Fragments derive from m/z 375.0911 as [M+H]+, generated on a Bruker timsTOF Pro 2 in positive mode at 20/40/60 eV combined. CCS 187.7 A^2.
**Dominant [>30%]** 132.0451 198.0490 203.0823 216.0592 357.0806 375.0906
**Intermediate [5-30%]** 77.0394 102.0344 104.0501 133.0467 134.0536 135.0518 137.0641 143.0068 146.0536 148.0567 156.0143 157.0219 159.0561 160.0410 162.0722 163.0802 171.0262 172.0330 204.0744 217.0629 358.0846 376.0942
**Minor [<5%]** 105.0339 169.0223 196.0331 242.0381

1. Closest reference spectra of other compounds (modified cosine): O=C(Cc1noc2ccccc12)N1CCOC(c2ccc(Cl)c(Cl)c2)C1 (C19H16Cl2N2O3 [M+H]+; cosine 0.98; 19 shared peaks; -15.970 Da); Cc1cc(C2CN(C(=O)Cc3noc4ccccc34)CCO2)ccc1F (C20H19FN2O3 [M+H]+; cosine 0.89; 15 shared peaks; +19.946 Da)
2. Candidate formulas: C11H18Cl2F2N6O2 (+0.5 ppm), C19H16ClFN2O3 (+1.3 ppm), C14H17Cl2FN6O (+3.6 ppm); 156 CHNOPSFCl formulas within 10 ppm
3. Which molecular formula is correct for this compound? C19H16ClFN2O3
4. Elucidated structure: O=C(Cc1noc2ccccc12)N1CCOC(c2ccc(F)c(Cl)c2)C1
